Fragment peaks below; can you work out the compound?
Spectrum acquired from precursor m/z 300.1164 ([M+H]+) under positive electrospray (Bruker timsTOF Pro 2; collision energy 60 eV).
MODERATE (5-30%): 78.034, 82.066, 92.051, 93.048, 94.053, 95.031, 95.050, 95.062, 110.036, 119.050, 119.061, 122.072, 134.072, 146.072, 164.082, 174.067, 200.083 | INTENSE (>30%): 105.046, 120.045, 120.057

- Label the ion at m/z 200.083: C8H11FN3O2+
- Write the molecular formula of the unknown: C13H15F2N3O3
- RDB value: 7
- What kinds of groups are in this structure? amide, furan, pyrazole
- Putative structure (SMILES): Cc1ccc(-c2cc(NC(=O)CCOCC(F)F)[nH]n2)o1
